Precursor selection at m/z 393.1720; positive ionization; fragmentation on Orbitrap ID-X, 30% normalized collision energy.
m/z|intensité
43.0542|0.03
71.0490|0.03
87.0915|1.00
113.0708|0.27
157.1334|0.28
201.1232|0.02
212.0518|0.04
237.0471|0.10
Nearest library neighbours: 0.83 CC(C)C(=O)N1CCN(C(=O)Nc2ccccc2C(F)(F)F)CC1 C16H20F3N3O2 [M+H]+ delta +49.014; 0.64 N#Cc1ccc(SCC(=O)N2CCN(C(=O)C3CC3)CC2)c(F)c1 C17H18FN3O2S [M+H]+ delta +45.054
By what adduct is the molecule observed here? [M+H]+
What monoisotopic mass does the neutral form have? 392.1660
Formula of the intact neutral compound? C19H22F2N4O3
Notes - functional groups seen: amide; urea; benzene ring; piperazine; aryl fluoride
Give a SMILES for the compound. CC(C)C(=O)N1CCN(C(=O)NCc2cc(-c3ccc(F)cc3F)on2)CC1
